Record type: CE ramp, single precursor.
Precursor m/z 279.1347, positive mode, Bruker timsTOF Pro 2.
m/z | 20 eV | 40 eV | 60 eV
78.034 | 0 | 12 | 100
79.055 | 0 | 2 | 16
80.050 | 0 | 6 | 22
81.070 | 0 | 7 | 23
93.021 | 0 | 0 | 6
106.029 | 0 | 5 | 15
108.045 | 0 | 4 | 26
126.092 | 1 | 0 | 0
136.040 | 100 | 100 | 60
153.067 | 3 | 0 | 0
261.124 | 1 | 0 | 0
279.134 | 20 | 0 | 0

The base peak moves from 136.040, C7H6NO2+, at the lowest energy to 78.034, C5H4N+, at the highest.
Adduct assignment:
[M+H]+
Determine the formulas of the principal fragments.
136.040 C7H6NO2+; 108.045 C6H6NO+; 106.029 C6H4NO+; 81.070 C6H9+; 80.050 C5H6N+; 79.055 C6H7+; 78.034 C5H4N+
What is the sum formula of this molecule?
C14H18N2O4
Identify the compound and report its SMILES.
COc1ncccc1C(=O)NC1CCC(C(=O)O)CC1
Compound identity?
4-(2-methoxypyridine-3-amido)cyclohexane-1-carboxylic acid
